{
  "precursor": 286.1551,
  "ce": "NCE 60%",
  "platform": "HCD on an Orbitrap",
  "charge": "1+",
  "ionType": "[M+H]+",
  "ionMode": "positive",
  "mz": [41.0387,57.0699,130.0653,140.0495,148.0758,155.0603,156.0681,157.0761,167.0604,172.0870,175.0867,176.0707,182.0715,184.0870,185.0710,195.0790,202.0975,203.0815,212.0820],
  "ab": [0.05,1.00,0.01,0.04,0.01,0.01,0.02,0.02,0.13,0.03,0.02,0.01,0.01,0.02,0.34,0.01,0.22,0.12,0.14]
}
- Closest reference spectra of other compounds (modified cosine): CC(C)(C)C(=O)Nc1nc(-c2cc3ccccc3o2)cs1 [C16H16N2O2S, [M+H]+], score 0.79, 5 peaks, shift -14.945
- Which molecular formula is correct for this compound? C16H19N3O2
- Which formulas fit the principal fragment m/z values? 202.0975 C11H12N3O+, 185.0710 C11H9N2O+, 57.0699 C4H9+
- Structure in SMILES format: CC(C)(C)C(=O)Nc1ccc(-c2cc(CO)ccn2)cn1
- Proposed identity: N-[4-(hydroxymethyl)-[2,3'-bipyridin]-6'-yl]-2,2-dimethylpropanamide
